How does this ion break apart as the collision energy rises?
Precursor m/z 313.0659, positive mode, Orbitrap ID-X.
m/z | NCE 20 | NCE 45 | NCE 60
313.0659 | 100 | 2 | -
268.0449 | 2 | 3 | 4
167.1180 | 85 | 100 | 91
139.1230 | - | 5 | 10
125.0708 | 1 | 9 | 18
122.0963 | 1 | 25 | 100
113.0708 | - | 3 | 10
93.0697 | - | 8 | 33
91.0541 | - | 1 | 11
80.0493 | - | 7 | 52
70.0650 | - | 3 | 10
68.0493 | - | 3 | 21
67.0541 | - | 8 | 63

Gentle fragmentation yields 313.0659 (C12H18BrN4O+) as the main ion, while stronger fragmentation makes 122.0963 (C8H12N+) the main ion.
adduct: [M+H]+
fragments: 167.1180 C9H15N2O+; 125.0708 C6H9N2O+; 122.0963 C8H12N+; 113.0708 C5H9N2O+; 93.0697 C7H9+; 91.0541 C7H7+; 80.0493 C5H6N+; 70.0650 C4H8N+
formula: C12H17BrN4O
smiles: C1C2CCC(CC1n1cc(Br)cn1)N2CC(N)=O
